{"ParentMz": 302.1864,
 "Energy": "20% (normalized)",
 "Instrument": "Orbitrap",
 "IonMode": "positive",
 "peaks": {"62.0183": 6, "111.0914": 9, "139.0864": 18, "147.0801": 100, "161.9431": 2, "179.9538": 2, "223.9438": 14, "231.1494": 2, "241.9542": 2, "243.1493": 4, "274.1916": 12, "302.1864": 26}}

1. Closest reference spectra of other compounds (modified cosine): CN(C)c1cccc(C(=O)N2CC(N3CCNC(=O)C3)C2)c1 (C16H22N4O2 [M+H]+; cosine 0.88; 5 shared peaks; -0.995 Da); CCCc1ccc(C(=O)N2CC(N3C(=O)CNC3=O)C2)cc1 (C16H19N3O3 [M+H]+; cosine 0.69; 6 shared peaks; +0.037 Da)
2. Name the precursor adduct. [M+H]+
3. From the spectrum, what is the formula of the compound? C17H23N3O2
4. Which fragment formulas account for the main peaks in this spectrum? 274.1916 C16H24N3O+; 243.1493 C15H19N2O+; 147.0801 C10H11O+; 139.0864 C7H11N2O+; 111.0914 C6H11N2+
5. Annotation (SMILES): CCCc1ccc(C(=O)N2CC(N3CCNC(=O)C3)C2)cc1
6. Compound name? 4-[1-(4-Propylbenzoyl)azetidin-3-yl]piperazin-2-one
